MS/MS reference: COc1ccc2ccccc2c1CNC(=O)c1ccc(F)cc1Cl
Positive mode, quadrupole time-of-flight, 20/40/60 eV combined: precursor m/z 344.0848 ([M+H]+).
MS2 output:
mass=115.0548, height=18; mass=128.0625, height=6; mass=128.9911, height=7; mass=141.0704, height=68; mass=143.0862, height=3; mass=156.0573, height=2; mass=156.9857, height=45; mass=171.0811, height=100
CCS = 183.6
